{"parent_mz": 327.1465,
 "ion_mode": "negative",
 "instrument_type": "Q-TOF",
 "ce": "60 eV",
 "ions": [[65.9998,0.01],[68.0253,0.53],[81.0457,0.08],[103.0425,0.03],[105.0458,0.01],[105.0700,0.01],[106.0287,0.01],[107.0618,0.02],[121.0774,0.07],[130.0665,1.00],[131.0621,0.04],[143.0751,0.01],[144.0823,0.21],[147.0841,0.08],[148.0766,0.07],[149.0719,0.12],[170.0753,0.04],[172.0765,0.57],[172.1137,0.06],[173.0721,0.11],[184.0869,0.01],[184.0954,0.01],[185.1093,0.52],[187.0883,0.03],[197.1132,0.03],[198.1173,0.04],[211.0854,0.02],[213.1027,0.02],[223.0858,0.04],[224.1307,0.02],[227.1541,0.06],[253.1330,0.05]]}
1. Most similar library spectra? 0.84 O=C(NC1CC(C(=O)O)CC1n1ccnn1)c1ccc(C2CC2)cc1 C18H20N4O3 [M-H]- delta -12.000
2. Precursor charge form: [M-H]-
3. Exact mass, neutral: 328.1535
4. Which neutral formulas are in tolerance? C17H20N4O3 (+0.7 ppm), C9H24N6O5S (+2.7 ppm), C14H26F2O4S (+5.5 ppm), C11H22F2N4O5 (-6.2 ppm), C9H25ClN8OS (-6.9 ppm); 45 CHNOPSFCl formulas within 10 ppm
5. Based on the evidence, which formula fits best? C17H20N4O3
6. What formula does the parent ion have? C17H19N4O3-
7. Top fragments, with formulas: 172.0765 C11H10NO-; 130.0665 C9H8N-; 68.0253 C2H2N3-
8. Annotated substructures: carboxylic acid, amide, benzene ring
9. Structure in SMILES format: Cc1cc(C)cc(C(=O)NC2CC(C(=O)O)CC2n2ccnn2)c1
